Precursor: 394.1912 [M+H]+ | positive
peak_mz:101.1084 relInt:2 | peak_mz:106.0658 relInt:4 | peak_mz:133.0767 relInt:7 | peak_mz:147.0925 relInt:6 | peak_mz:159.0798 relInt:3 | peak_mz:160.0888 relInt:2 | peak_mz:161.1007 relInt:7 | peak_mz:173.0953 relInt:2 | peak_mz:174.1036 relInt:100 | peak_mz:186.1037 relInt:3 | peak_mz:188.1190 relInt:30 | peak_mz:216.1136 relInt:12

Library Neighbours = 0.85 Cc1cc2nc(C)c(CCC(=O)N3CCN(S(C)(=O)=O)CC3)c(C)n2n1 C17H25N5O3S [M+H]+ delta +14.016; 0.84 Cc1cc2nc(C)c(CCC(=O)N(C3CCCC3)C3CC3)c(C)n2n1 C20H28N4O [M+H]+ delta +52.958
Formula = C18H27N5O3S
Fragments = 216.1136 C12H14N3O+, 188.1190 C11H14N3+, 174.1036 C10H12N3+, 133.0767 C8H9N2+, 106.0658 C7H8N+
Smiles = Cc1cc2nc(C)c(CCC(=O)N3CCCN(S(C)(=O)=O)CC3)c(C)n2n1
Instrument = Bruker timsTOF Pro 2
Collision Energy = 60 eV
Ccs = 180.3
